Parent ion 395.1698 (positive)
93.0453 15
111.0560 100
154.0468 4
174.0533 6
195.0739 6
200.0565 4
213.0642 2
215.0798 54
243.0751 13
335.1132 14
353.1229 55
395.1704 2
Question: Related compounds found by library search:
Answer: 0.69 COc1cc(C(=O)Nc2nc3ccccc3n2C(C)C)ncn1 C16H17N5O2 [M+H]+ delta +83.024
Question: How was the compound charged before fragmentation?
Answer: [M+H]+
Question: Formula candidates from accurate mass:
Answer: C19H21F3N4O2 (+2.2 ppm), C9H28ClFN10S2 (+3.3 ppm), C16H27F5O3S (+6.1 ppm), C16H25F3N4O2S (-6.4 ppm), C9H25ClF2N10OS (+8.9 ppm); 124 CHNOPSFCl formulas within 10 ppm
Question: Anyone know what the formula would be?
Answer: C19H21F3N4O2
Question: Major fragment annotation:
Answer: 353.1229 C16H16F3N4O2+; 335.1132 C16H14F3N4O+; 243.0751 C11H10F3N2O+; 215.0798 C10H10F3N2+; 200.0565 C9H7F3N2+; 174.0533 C8H7F3N+; 154.0468 C8H6F2N+; 93.0453 C5H5N2+
Question: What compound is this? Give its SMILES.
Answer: Cc1nc2c(c(C(F)(F)F)n1)CC(C(=O)Nc1cccnc1OC(C)C)CC2
Question: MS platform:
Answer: Bruker timsTOF Pro 2
Question: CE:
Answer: 20/40/60 eV combined
Question: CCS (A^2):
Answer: 186.6
